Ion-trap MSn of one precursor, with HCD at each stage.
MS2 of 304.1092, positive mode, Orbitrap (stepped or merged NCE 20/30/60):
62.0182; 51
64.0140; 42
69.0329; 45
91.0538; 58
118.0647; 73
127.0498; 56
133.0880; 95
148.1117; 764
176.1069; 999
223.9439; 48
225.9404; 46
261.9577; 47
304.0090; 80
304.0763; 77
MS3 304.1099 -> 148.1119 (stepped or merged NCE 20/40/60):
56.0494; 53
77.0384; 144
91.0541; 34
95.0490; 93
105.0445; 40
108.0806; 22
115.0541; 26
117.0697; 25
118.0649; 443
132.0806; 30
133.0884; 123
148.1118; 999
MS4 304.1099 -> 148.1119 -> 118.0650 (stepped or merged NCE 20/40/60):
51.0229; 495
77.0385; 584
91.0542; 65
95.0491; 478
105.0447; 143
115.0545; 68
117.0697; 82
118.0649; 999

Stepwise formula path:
C17H19ClNO2+ -(C7H5ClO2)-> C10H14N+ -(C2H6)-> C8H8N+
adduct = [M+H]+
formula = C17H18ClNO2
smiles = O(c1ccc(Cl)cc1)C(C)(C)C(=O)N(C)c1ccccc1
